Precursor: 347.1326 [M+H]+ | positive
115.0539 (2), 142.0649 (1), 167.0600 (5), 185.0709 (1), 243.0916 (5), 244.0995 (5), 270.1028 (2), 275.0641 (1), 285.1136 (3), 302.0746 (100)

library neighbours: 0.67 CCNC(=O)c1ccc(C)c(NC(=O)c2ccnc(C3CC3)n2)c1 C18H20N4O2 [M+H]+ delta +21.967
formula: C20H18N4S
groups: aniline nitrogen; benzene ring; pyridine; indole
smiles: CCNC(=S)Nc1ccc(-c2nccc3c2[nH]c2ccccc23)cc1
instrument: Orbitrap ID-X
collision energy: NCE 60%
